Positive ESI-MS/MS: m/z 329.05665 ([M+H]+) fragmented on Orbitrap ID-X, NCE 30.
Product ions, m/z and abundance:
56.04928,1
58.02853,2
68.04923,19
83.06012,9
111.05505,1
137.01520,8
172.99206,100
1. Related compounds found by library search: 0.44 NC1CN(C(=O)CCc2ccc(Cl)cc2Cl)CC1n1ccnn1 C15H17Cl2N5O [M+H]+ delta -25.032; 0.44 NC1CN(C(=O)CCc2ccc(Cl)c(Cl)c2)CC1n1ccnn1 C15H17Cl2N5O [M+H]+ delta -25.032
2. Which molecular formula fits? C13H14Cl2N4O2
3. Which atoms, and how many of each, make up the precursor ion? C13H15Cl2N4O2+
4. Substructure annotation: amide; alcohol; benzene ring; aryl chloride
5. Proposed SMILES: CC(NC(=O)Cn1cc(CO)nn1)c1ccc(Cl)cc1Cl
